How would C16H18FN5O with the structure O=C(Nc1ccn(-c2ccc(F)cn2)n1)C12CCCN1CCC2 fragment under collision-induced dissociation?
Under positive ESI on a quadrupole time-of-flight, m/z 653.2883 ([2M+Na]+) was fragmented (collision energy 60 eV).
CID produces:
SHORT: 201.0575
MEDIUM: 110.0966; 229.0493
TALL: 338.1387
